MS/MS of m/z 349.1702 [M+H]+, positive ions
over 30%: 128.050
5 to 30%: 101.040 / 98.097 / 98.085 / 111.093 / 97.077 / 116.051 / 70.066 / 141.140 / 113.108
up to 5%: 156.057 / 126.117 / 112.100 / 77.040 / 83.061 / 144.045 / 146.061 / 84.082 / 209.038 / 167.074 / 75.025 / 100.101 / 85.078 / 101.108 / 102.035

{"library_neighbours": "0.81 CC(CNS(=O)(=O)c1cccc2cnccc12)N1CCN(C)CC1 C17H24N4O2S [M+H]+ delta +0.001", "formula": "C17H24N4O2S", "diagnostic_ions": "77.040 = phenyl", "groups": "tertiary amine, sulfonamide, benzene ring, pyridine, piperazine", "smiles": "CC(CN1CCN(C)CC1)NS(=O)(=O)c1cccc2cnccc12", "instrument": "Bruker timsTOF Pro 2", "collision_energy": "60 eV", "ccs": "180.1"}
